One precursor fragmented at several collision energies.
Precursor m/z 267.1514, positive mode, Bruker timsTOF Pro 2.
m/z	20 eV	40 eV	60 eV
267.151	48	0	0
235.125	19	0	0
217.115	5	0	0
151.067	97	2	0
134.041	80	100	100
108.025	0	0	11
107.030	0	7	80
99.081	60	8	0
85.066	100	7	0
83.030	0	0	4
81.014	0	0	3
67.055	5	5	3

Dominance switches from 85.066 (C5H9O+) to 134.041 (C8H5FN+) across the collision energy range.
Precursor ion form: [M+H]+
What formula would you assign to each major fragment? 235.125 C13H16FN2O+, 151.067 C8H8FN2+, 134.041 C8H5FN+, 107.030 C7H4F+, 99.081 C6H11O+, 85.066 C5H9O+
State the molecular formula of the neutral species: C14H19FN2O2
Can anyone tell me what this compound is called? 4-fluoro-3-{[(4-hydroxy-1-methoxy-2-methylbutan-2-yl)amino]methyl}benzonitrile
Assigned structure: COCC(C)(CCO)NCc1cc(C#N)ccc1F
